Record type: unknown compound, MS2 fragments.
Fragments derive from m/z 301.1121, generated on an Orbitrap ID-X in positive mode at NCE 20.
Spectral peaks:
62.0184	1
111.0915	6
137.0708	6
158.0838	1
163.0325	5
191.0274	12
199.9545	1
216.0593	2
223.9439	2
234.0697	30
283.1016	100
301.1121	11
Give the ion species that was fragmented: [M+H]+
Which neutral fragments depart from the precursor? H2O (water) to 283.1016
What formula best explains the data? C15H16N4OS
Canonical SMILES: O=C(Cc1csc(-n2cccc2)n1)NCCn1cccc1
Identify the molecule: N-[2-(1H-pyrrol-1-yl)ethyl]-2-[2-(1H-pyrrol-1-yl)-1,3-thiazol-4-yl]acetamide
